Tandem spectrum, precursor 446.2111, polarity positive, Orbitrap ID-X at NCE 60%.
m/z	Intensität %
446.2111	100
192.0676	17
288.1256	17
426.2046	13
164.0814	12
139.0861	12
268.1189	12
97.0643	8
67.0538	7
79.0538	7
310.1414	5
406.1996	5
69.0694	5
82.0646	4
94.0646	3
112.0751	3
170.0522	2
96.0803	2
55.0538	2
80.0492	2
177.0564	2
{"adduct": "[M+H]+", "formula": "C21H25F2N7O2", "smiles": "Nc1cc(C(F)F)c(-c2nc(N3C4CCC3COC4)nc(N3C4CCC3COC4)n2)cn1"}
